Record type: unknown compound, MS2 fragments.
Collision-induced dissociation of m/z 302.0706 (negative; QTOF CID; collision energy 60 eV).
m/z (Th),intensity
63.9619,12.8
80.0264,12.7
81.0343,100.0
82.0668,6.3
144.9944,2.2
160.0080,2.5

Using [M-H]-, the arithmetic 302.0706 + 1.0073 gives 303.0779 Da for M.
10 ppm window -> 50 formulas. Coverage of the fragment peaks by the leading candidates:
C12H17NO6S +0.7 ppm, 98%
C10H19F2NO3S2 +1.4 ppm, 98%
C7H18ClN5O4S +3.5 ppm, 100%
C13H13N5O2S -3.7 ppm, 100%
C10H14FN5O3S -7.5 ppm, 100%
Fragment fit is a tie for C12H17NO6S and C13H13N5O2S. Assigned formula C12H17NO6S (+0.7 ppm, RDBE 5).
Interpreting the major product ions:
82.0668 C5H8N-, loss of C7H8O6S
81.0343 C5H5O-, loss of C7H11NO5S
80.0264 C5H4O-, loss of C7H12NO5S
63.9619 O2S-, loss of C12H16NO4
Substructures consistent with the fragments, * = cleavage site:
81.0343 *c1ccc(C)o1
80.0264 *c1ccc(C)o1
All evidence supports C12H17NO6S with the connectivity COCC1(C(=O)O)CCCN1S(=O)(=O)c1ccc(C)o1.
